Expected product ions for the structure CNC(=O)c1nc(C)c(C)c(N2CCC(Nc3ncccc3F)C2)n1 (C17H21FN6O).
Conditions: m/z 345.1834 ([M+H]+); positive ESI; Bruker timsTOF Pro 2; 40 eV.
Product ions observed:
# MZ	RA	Ion
345.184	13	C17H22FN6O+
233.141	45	C12H17N4O+
215.130	24
193.109	11	C9H13N4O+
181.110	11	C8H13N4O+
176.118	25	C10H14N3+
175.101	15
174.103	49
165.083	100	C9H10FN2+
163.099	18
137.052	42	C7H6FN2+
134.073	9
